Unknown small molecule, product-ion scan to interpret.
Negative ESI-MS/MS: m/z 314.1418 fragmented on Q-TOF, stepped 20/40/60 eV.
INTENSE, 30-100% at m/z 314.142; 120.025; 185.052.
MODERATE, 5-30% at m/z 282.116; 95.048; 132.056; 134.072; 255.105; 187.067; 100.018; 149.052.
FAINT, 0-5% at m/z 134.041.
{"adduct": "[M-H]-", "neutral_mass": "315.1495", "precursor_ion": "C16H17FN5O-", "formula": "C16H18FN5O", "rdbe": "10", "smiles": "COC1CC(c2nc(C)n[nH]2)N(Cc2ccc(C#N)c(F)c2)C1"}
